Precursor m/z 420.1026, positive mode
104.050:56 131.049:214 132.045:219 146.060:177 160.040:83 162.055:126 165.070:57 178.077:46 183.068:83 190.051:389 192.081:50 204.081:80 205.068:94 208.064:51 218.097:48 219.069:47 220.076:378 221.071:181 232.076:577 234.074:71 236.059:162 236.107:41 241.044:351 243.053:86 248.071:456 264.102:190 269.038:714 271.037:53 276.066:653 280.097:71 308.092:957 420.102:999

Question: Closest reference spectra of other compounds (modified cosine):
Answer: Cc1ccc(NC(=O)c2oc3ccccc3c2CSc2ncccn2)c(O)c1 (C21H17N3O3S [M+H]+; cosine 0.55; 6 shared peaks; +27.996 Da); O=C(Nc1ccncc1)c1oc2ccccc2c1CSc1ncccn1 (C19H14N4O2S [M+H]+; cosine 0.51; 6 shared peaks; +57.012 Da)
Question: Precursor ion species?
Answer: [M+H]+
Question: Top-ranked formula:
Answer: C22H17N3O4S
Question: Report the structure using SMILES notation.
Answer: COC(=O)c1cccc(NC(=O)c2oc3ccccc3c2CSc2ncccn2)c1
Question: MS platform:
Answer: Bruker timsTOF Pro 2
Question: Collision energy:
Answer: 20/40/60 eV combined
Question: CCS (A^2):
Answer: 198.1
